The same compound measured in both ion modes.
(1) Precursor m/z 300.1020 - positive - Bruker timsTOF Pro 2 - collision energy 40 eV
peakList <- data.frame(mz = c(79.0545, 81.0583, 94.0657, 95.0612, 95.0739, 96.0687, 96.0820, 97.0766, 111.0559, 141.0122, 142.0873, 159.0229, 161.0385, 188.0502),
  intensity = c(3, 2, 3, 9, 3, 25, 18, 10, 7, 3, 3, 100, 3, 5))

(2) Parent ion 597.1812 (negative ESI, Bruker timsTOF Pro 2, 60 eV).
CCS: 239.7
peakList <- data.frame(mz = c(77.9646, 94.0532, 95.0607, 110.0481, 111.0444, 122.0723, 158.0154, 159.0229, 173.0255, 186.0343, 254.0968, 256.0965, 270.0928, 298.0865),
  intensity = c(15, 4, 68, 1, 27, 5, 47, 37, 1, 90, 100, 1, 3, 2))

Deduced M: 299.0947 from 300.1020 as [M+H]+; 299.0942 from 597.1812 as [2M-H]-.
{"formula": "C12H17N3O4S", "fragments": "from the [2M-H]- precursor, 254.0968 C11H16N3O2S-, 186.0343 C6H8N3O2S-, 159.0229 C5H7N2O2S-, 111.0444 C6H7O2-, 95.0607 C5H7N2-", "smiles": "Cc1n[nH]c(C)c1S(=O)(=O)N1CC2(CCC2)C1C(=O)O", "name": "2-[(3,5-dimethyl-1H-pyrazol-4-yl)sulfonyl]-2-azaspiro[3.3]heptane-1-carboxylic acid"}
